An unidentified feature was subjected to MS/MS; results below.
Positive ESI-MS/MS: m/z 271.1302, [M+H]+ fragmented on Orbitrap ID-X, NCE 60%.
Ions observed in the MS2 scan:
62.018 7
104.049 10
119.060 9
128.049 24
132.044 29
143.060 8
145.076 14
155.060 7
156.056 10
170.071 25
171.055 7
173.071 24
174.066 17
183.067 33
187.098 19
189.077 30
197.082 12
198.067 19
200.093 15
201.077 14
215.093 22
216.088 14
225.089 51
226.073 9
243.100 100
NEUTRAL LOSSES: C2H4 (ethylene) to 243.100
FORMULA: C13H14N6O
SMILES: Cc1nc(N)nc2c1cc(-c1ccn[nH]1)c(=O)n2CC
NAME: voxtalisib
